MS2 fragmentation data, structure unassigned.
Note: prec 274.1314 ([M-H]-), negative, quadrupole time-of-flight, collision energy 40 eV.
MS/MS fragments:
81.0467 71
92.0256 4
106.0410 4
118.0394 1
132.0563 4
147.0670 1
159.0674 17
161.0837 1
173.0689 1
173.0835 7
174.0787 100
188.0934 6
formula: C13H17N5O2
smiles: c1ncc(-n2ccnc2C)nc1NCC1(O)CCOC1
name: 3-({[6-(2-methyl-1H-imidazol-1-yl)pyrazin-2-yl]amino}methyl)oxolan-3-ol
